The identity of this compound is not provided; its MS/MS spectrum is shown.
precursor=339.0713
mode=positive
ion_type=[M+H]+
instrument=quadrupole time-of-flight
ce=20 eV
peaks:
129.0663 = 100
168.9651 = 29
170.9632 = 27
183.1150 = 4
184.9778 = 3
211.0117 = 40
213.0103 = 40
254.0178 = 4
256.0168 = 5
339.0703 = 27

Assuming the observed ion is [M+H]+, M is 339.0713 - 1.0073 = 338.0640 Da.
Allowing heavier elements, C15H19BrN2O2 fits at +3.1 ppm (RDBE 7).
Major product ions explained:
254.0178 C11H13BrNO+, loss of C4H7NO
211.0117 C10H12Br+, loss of C5H8N2O2
129.0663 C5H9N2O2+, loss of C10H11Br
Everything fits N'-[2-(4-bromophenyl)-2-methylpropyl]-N-cyclopropylethanediamide, C15H19BrN2O2, SMILES CC(C)(CNC(=O)C(=O)NC1CC1)c1ccc(Br)cc1.
